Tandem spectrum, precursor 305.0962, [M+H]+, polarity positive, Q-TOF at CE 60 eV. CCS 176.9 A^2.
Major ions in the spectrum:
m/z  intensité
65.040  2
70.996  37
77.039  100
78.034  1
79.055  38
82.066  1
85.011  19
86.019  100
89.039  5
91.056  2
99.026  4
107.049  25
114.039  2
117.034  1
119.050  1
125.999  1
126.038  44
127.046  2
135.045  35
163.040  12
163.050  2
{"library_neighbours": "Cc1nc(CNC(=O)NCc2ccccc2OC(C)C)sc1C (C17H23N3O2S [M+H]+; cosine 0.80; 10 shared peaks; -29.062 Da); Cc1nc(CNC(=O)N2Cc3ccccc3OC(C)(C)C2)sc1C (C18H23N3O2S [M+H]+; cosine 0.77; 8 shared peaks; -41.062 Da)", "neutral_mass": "304.0882", "formula": "C15H16N2O3S", "precursor_ion": "C15H17N2O3S+", "fragments": "135.045 C8H7O2+; 126.038 C6H8NS+; 107.049 C7H7O+; 79.055 C6H7+; 77.039 C6H5+", "diagnostic_ions": "77.039 = phenyl", "name": "3-{[(4,5-dimethyl-1,3-thiazol-2-yl)methyl]carbamoyl}-5-methylbenzoic acid", "smiles": "Cc1cc(C(=O)O)cc(C(=O)NCc2nc(C)c(C)s2)c1"}
